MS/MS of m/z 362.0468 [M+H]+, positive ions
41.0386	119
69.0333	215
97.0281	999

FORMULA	C14H16ClNO6S
SMILES	COCCOc1ccc(Cl)cc1S(=O)(=O)NC(=O)C1=COCC1
INSTRUMENT	Orbitrap ID-X, MSn scans merged into one pseudo-MS2
COLLISION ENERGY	merged NCE 15/20/40/60
